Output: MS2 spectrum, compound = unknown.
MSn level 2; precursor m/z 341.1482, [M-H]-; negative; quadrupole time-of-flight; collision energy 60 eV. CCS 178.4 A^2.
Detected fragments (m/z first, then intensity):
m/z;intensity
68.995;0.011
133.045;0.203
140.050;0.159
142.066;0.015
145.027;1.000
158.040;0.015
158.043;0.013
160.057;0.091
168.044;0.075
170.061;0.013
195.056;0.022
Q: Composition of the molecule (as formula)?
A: C17H21F3N2O2
Q: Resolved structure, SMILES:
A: CC(=O)NC(C(=O)NC1CC1c1ccccc1C(F)(F)F)C(C)C
